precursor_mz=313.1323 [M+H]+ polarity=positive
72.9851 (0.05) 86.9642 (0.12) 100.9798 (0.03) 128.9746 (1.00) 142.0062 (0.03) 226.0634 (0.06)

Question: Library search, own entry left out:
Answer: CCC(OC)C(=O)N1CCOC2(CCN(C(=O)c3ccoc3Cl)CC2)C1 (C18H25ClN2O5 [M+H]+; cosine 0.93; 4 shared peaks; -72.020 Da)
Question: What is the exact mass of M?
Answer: 312.1241
Question: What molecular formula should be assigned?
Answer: C15H21ClN2O3
Question: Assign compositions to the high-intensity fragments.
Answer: 226.0634 C11H13ClNO2+, 128.9746 C5H2ClO2+, 100.9798 C4H2ClO+, 72.9851 C3H2Cl+
Question: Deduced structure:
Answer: O=C(c1ccoc1Cl)N1CCCCC1CN1CCOCC1
Question: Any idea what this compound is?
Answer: 4-{[1-(2-chlorofuran-3-carbonyl)piperidin-2-yl]methyl}morpholine
Question: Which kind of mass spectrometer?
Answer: Bruker timsTOF Pro 2
Question: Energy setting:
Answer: 60 eV
